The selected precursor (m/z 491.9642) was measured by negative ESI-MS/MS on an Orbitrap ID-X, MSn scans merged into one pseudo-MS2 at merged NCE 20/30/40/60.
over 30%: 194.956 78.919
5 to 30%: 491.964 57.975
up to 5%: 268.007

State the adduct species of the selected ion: [M-H]-. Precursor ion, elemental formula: C22H11BrN3O4S-. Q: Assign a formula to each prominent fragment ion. 268.007 C14H6NO3S-; 194.956 C7H4BrN2-; 78.919 Br-; 57.975 CNS-. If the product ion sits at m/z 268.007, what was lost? C8H5BrN2O. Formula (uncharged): C22H12BrN3O4S. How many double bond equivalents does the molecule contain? 18. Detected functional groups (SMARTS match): lactam; imide; thioether; benzene ring; furan; aryl bromide. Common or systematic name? Bioymifi. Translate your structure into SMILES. N=C1SC(=Cc2ccc(-c3ccc4c(c3)C(=O)NC4=O)o2)C(=O)N1c1ccc(Br)cc1.
